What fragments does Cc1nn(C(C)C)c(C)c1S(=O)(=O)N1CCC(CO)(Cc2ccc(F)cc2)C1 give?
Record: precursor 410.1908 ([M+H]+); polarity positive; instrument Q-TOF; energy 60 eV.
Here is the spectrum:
109.0454 100 C7H6F+
159.0231 89
192.1191 14 C12H15FN+
210.1295 10 C12H17FNO+
147.0610 10 C10H8F+
123.0621 9 C8H8F+
82.0660 9 C5H8N+
111.0561 9
97.0766 7 C5H9N2+
96.0688 7 C5H8N2+
95.0609 6 C5H7N2+
83.0300 5
CCS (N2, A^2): 190.8
